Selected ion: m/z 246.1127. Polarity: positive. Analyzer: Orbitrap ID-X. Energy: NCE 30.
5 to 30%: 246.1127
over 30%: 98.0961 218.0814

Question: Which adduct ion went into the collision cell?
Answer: [M]+
Question: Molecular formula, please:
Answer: C14H16NO3+
Question: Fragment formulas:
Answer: 218.0814 C12H12NO3+
